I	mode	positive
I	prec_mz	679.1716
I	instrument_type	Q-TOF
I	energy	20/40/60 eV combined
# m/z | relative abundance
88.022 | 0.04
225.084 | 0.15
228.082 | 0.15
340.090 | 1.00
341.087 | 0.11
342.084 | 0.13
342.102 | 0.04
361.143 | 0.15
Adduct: [2M+H]+
Formula: C15H18ClN3O2S
Precursor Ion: C30H37Cl2N6O4S2+
Smiles: CN(C(=O)C1CSCN1)C1CCN(c2ccccc2Cl)C1=O
Name: (4S)-N-[1-(2-chlorophenyl)-2-oxopyrrolidin-3-yl]-N-methyl-1,3-thiazolidine-4-carboxamide
